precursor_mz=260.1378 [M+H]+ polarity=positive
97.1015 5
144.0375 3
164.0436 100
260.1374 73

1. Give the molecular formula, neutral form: C12H16F3N3
2. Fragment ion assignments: 164.0436 C5H5F3N3+; 97.1015 C7H13+
3. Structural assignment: FC(F)(F)c1ccnc(NC2CCCCCC2)n1
4. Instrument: Bruker timsTOF Pro 2
5. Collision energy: 20 eV
6. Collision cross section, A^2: 159.9
